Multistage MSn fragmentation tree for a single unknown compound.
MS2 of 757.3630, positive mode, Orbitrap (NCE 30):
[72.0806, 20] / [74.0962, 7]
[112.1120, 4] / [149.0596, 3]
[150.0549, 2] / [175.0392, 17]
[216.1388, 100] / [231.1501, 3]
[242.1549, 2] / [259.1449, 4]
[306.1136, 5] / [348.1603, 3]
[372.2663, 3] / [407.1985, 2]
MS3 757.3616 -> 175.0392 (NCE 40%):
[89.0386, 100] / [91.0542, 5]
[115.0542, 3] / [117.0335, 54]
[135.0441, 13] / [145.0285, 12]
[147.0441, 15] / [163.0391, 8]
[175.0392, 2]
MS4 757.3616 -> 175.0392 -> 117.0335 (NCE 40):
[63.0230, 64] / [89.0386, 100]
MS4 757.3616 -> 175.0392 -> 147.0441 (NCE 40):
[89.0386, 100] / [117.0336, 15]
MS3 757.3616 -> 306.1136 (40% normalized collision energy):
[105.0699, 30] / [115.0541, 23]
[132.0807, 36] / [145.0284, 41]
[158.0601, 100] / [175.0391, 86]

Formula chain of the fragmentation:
C42H53N4O7S+ -(C32H46N4O4S)-> C10H7O3+ -(C2H2O2)-> C8H5O+
C42H53N4O7S+ -(C32H46N4O4S)-> C10H7O3+ -(CO)-> C9H7O2+
ADDUCT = [M+H]+
FORMULA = C42H52N4O7S
CLASS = Peptidomimetics / Hybrid peptides
SMILES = COc1ccc2cc(S(=O)(=O)NC(CC(=O)NC(Cc3ccc(CN4C(C)CCCC4C)cc3)C(=O)N(C)C(C)C)c3ccc4c(c3)OCO4)ccc2c1
